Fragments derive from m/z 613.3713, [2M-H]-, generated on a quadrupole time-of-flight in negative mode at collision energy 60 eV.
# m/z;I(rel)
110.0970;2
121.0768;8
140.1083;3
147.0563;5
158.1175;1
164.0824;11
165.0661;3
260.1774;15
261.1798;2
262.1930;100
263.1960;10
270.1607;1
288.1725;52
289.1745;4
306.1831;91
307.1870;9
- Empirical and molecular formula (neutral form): C16H25N3O3
- Elemental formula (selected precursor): C32H49N6O6-
- Candidate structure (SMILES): C(CNC(=O)C1CC1c1cncn1C)(CC(=O)O)CC(C)C
